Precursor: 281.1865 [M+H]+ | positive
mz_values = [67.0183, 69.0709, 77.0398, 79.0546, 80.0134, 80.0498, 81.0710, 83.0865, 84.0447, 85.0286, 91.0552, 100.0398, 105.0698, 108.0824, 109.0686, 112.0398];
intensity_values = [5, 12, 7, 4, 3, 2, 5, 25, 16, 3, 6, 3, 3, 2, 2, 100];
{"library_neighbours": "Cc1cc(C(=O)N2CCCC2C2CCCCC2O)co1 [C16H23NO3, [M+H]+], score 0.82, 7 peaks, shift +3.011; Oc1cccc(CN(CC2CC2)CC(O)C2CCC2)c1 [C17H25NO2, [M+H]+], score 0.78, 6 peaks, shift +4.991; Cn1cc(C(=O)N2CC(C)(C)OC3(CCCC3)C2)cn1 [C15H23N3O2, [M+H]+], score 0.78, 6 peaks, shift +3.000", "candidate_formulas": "C15H24N2O3 (+1.9 ppm), C12H25FN2O4 (-2.2 ppm), C10H25ClN6O (+4.9 ppm), C13H21FN6 (-7.0 ppm), C15H24F4 (-7.8 ppm); 12 CHNOPSFCl formulas within 10 ppm", "formula": "C15H24N2O3", "smiles": "COc1cc(CNC(=O)C2CC(C)CC(C)(C)C2)on1", "instrument": "Bruker timsTOF Pro 2", "collision_energy": "60 eV", "ccs": "174.2"}
